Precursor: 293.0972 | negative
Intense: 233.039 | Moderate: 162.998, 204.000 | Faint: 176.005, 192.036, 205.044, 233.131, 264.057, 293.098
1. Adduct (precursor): [M-H]-
2. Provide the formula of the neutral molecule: C14H18N2O3S
3. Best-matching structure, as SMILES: S(CC(=O)OC(C)C)c1nc2ccc(OCC)cc2[nH]1
4. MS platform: Bruker timsTOF Pro 2
5. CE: 20 eV
6. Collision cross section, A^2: 172.2
